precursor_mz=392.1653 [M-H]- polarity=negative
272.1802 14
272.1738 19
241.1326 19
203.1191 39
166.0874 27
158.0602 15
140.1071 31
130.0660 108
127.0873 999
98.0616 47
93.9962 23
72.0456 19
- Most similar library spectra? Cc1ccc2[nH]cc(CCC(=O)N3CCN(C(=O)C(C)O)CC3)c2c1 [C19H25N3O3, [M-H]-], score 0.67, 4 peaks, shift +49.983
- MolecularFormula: C19H27N3O4S
- Suggested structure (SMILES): CCC(=O)N1CCCC(C(=O)N2CCc3c(cccc3S(=O)(=O)NC)C2)C1
- Chemical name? N-methyl-2-(1-propanoylpiperidine-3-carbonyl)-1,2,3,4-tetrahydroisoquinoline-5-sulfonamide
- MS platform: Bruker timsTOF Pro 2
- Energy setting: 60 eV
- CCS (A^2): 197.2
